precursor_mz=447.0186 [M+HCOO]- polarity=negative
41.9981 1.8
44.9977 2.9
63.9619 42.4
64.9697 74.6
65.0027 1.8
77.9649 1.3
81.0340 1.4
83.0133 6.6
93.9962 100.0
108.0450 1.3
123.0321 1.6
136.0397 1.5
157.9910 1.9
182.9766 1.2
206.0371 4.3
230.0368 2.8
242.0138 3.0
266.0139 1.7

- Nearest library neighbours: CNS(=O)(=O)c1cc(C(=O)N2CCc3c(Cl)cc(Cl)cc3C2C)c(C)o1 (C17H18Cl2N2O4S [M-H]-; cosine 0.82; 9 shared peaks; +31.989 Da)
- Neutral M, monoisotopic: 402.0208
- Formula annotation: C16H16Cl2N2O4S
- Precursor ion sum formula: C17H17Cl2N2O6S-
- Structure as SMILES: CNS(=O)(=O)c1cc(C(=O)N2CCc3c(Cl)cc(Cl)cc3C2)c(C)o1
- Which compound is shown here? 4-(5,7-dichloro-1,2,3,4-tetrahydroisoquinoline-2-carbonyl)-N,5-dimethylfuran-2-sulfonamide
- Which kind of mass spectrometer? Orbitrap ID-X
- Collision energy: NCE 60
